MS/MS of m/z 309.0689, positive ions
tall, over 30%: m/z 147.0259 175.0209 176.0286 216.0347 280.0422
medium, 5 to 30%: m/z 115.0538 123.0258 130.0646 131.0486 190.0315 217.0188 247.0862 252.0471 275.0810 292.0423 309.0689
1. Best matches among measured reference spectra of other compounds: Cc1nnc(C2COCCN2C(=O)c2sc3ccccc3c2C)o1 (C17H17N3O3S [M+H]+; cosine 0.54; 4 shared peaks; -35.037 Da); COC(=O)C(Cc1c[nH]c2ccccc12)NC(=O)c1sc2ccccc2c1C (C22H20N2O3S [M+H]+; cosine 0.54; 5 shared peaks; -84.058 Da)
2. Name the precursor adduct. [M+H-H2O]+
3. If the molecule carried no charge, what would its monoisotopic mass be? 326.0725
4. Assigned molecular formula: C17H14N2O3S
5. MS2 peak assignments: 292.0423 C17H10NO2S+; 190.0315 C10H8NOS+; 176.0286 C10H8OS+; 175.0209 C10H7OS+; 147.0259 C9H7S+; 123.0258 C7H7S+
6. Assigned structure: c1ccc(-c2ccc(C(O)CNc3nc4ccccc4o3)s2)o1
7. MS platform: Orbitrap ID-X
8. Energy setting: NCE 45
